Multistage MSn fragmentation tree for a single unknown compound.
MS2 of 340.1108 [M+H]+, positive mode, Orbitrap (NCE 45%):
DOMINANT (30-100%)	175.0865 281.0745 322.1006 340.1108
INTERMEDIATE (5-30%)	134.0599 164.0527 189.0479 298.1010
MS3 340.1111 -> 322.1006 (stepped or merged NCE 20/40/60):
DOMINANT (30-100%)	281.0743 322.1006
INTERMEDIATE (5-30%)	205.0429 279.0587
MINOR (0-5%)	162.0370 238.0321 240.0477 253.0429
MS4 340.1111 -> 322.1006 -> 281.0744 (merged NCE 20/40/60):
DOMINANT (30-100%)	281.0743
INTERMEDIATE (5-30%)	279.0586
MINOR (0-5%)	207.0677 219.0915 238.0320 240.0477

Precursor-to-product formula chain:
C18H18N3O2S+ -(H2O)-> C18H16N3OS+ -(C2H3N)-> C16H13N2OS+
Q: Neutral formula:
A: C18H17N3O2S
Q: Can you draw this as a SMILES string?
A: CC(=O)Nc1cccc(Oc2nc(C)nc3sc4c(c23)CCC4)c1
Q: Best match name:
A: N-{3-[(2-methyl-6,7-dihydro-5H-cyclopenta[4,5]thieno[2,3-d]pyrimidin-4-yl)oxy]phenyl}acetamide
